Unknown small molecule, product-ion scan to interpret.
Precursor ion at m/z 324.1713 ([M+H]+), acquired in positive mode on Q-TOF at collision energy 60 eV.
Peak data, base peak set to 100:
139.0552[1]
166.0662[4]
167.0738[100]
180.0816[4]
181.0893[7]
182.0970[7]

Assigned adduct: [M+H]+. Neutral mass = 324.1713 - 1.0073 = 323.1640 Da.
10 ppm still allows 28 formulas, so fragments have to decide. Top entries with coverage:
C19H21N3O2 +2.0 ppm, 100%
C11H25N5O4S +4.0 ppm, 99%
C12H18FN9O +6.8 ppm, 97%
Parsimony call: C19H21N3O2 (+2.0 ppm, RDBE 11) beats C11H25N5O4S, which covers the fragments equally but needs more heteroatom kinds.
Interpreting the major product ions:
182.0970 C13H12N+, loss of C6H10N2O2
181.0893 C13H11N+, loss of C6H11N2O2
180.0816 C13H10N+, loss of C6H12N2O2
167.0738 C12H9N+, loss of C7H13N2O2
166.0662 C12H8N+, loss of C7H14N2O2
Substructure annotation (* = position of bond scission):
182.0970 *C(c1ccc(C)cc1)c1ccccn1
181.0893 *C(c1ccc(C)cc1)c1ccccn1
180.0816 *C(c1ccc(C)cc1)c1ccccn1
167.0738 *c1ccc(C(*)c2ccccn2)cc1
Best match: Cc1ccc(C(NC(=O)C2CCCC(=O)N2)c2ccccn2)cc1 [C19H21N3O2]
